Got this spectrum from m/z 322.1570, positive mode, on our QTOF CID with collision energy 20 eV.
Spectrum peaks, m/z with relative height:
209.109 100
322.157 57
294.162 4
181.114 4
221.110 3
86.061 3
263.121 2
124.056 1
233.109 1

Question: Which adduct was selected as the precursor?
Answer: [M+H]+
Question: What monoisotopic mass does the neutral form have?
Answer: 321.1489
Question: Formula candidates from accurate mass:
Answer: C17H24NO3P (+1.1 ppm), C16H20FN3O3 (+2.7 ppm), C15H25ClFNO3 (-3.0 ppm), C14H20ClN7 (+8.9 ppm); 35 CHNOPSFCl formulas within 10 ppm
Question: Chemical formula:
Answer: C16H20FN3O3
Question: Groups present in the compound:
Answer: amide; lactam; secondary amine; benzene ring; morpholine; aryl fluoride
Question: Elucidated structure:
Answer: CN(C(=O)C1CNCCO1)C1CCN(c2ccccc2F)C1=O
